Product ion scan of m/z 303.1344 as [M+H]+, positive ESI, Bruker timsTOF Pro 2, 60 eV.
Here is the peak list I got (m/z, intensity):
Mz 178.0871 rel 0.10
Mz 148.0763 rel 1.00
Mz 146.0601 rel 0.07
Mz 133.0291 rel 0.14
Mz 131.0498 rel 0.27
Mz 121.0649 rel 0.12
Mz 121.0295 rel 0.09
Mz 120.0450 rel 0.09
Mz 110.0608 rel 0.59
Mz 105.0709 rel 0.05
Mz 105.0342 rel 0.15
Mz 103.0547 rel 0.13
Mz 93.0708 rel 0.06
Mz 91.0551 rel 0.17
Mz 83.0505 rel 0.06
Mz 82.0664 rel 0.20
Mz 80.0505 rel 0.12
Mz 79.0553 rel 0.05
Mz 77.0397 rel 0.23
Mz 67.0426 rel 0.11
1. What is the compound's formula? C16H18N2O4
2. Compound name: 4-[(5-ethyl-1,3-oxazol-2-yl)methyl]-2,3,4,5-tetrahydro-1,4-benzoxazepine-5-carboxylic acid
3. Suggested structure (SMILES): CCc1cnc(CN2CCOc3ccccc3C2C(=O)O)o1
